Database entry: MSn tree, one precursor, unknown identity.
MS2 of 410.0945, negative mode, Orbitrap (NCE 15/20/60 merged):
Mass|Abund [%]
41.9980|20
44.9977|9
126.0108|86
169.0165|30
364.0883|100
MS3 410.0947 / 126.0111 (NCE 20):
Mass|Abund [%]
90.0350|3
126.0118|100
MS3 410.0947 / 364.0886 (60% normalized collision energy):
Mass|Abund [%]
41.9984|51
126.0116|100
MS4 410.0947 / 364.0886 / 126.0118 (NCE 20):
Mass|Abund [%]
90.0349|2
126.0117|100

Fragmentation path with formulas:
C18H21ClN3O4S-, minus C12H16N2O4S gives C6H5ClN-
C18H21ClN3O4S-, minus CH2O2 gives C17H19ClN3O2S-, minus C11H14N2O2S gives C6H5ClN-
{"adduct": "[M+HCOO]-", "formula": "C17H20ClN3O2S", "smiles": "O=C(NCC(c1cccs1)N1CCOCC1)Nc1cccc(Cl)c1"}
